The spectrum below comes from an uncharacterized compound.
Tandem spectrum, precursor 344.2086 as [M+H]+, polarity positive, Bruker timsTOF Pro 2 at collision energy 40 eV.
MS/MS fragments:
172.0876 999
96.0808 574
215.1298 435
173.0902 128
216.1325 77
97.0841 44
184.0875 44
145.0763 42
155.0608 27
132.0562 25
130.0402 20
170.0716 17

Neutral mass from [M+H]+: 344.2086 - 1.0073 = 343.2013 Da.
Mass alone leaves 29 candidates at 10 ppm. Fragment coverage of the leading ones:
C18H25N5O2 +1.5 ppm, 95%
C15H26FN5O3 -1.9 ppm, 92%
C16H30N3O3P -3.4 ppm, 50%
C17H29NO6 +5.3 ppm, 41%
Best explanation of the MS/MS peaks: C18H25N5O2 (+1.5 ppm, RDBE 9).
Reading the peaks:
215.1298 C12H15N4+, loss of C6H11NO2
184.0875 C11H10N3+, loss of C7H16N2O2
172.0876 C10H10N3+, loss of C8H16N2O2
145.0763 C9H9N2+, loss of C9H17N3O2
96.0808 C6H10N+, loss of C12H16N4O2
Candidate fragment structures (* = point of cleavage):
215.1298 *CN1CCC(CNc2ncccc2C#N)C1
184.0875 *CCC(C*)CNc1ncccc1C#N
The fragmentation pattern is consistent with N#Cc1cccnc1NCC1CCN(CCC(=O)N2CCOCC2)C1, formula C18H25N5O2.
